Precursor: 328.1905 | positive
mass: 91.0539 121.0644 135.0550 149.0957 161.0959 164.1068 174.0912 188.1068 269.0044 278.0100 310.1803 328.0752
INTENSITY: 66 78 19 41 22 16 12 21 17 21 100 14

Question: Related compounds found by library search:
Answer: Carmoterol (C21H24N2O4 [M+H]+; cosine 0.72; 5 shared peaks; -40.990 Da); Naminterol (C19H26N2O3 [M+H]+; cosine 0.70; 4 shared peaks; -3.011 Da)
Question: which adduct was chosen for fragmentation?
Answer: [M+H-H2O]+
Question: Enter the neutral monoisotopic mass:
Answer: 345.1940
Question: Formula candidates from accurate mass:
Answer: C18H29F2NOS (0.0 ppm), C20H27NO4 (-0.6 ppm), C13H24FN7O3 (+3.8 ppm), C10H29Cl2N9 (+4.3 ppm), C21H23N5 (-4.5 ppm); 17 CHNOPSFCl formulas within 5 ppm
Question: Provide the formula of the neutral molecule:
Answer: C20H27NO4
Question: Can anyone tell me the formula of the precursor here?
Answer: C20H26NO3+
Question: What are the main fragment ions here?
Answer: 310.1803 C20H24NO2+; 161.0959 C11H13O+; 149.0957 C10H13O+; 121.0644 C8H9O+; 91.0539 C7H7+
Question: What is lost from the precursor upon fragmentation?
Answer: H2O (water) to 310.1803
Question: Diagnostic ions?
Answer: 91.0539 = benzyl/tropylium
Question: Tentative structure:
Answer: c1(C(O)C(C)NC(C)C(O)c2ccc(OC)cc2)ccc(OC)cc1
Question: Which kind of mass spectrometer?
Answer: Orbitrap ID-X
Question: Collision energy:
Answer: NCE 20/30/60 merged
